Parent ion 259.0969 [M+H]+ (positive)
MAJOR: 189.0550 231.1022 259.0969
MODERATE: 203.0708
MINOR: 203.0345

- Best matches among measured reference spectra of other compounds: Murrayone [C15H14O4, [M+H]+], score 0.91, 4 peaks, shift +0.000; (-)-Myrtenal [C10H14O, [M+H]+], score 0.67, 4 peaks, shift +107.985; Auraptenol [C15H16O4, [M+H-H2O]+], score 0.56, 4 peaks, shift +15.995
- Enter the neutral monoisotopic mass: 258.0892
- Assigned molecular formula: C15H14O4
- Can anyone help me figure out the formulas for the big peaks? 231.1022 C14H15O3+, 203.0708 C12H11O3+
- How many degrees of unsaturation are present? 9
- Biosynthetic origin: Shikimates and Phenylpropanoids; Coumarins
- Structure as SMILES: COc1ccc2ccc(=O)oc2c1C(C=O)=C(C)C
- Common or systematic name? Murralongin
- Genus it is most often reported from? Murraya
- MS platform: Orbitrap ID-X
- CE: NCE 15%
